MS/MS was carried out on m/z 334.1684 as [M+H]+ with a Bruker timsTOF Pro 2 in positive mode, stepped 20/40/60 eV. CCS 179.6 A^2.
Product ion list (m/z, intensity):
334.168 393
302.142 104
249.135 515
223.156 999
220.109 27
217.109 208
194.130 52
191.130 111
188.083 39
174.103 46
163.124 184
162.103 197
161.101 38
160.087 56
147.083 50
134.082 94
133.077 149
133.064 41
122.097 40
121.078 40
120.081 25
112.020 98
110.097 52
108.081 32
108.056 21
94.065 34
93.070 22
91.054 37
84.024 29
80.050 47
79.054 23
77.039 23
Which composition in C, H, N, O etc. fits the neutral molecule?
C16H20FN5O2
Annotate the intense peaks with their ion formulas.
302.142 C15H17FN5O+, 249.135 C12H17N4O2+, 163.124 C10H15N2+, 160.087 C9H10N3+, 122.097 C8H12N+, 112.020 C5H3FNO+, 110.097 C7H12N+, 91.054 C7H7+
Which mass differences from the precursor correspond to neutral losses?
CH4O (methanol) to 302.142
Elucidated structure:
O(C)Cc1n[nH]c(C2CN(C(=O)c3cc(F)c[nH]3)CC2C2CC2)n1
